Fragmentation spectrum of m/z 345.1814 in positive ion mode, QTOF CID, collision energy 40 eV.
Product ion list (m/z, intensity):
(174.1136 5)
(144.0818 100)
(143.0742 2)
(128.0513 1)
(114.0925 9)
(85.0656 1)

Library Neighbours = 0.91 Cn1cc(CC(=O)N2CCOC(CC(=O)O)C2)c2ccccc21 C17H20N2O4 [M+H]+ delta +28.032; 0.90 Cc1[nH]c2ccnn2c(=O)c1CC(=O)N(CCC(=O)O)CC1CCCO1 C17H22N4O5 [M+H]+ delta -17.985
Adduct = [M+H]+
Formula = C19H24N2O4
Fragments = 174.1136 C8H16NO3+; 144.0818 C10H10N+; 114.0925 C6H12NO+
Smiles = Cn1cc(CC(=O)N(CCC(=O)O)CC2CCCO2)c2ccccc21
